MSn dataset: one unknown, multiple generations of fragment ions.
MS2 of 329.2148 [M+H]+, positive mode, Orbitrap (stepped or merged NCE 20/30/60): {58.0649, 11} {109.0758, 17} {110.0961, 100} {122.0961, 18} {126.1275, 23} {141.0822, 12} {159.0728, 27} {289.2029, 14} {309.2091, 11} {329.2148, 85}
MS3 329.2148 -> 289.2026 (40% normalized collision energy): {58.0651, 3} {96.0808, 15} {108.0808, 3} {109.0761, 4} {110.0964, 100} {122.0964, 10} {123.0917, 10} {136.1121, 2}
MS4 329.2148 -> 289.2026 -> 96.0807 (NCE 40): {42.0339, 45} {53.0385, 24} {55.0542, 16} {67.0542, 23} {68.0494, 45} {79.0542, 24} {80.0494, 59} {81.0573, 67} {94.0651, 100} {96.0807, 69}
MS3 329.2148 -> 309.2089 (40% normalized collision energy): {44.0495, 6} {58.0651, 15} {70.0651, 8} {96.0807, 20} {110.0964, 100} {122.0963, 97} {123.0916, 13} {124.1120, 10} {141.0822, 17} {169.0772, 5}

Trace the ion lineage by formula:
C16H27F2N4O+ -(F2H2)-> C16H25N4O+ -(C10H15N3O)-> C6H10N+
C16H27F2N4O+ -(FH)-> C16H26FN4O+
Molecular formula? C16H26F2N4O. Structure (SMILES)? C(F)(F)n1nc(C)c(CC(=O)NCCC2CCN(C)CC2)c1C.
